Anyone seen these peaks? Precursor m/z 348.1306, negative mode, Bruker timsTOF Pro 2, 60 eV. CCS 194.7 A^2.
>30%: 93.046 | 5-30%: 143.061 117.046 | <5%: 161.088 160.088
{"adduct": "[M-H]-", "formula": "C16H20FN5OS", "smiles": "Cc1nc(CN2CC(F)CC2CNC(=O)Nc2cccnc2)cs1"}
